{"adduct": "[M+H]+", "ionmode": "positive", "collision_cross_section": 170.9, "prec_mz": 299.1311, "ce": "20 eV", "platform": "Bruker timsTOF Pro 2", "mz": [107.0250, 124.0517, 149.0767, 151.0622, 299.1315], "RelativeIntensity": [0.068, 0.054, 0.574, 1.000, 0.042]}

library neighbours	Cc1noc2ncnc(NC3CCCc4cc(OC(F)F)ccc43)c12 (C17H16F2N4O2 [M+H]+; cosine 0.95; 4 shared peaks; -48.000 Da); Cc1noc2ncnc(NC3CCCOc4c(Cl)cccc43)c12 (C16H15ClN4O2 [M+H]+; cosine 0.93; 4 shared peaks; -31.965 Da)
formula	C16H15FN4O
fragments	151.0622 C6H7N4O+, 149.0767 C10H10F+
smiles	Cc1noc2ncnc(NC3CCCc4cc(F)ccc43)c12
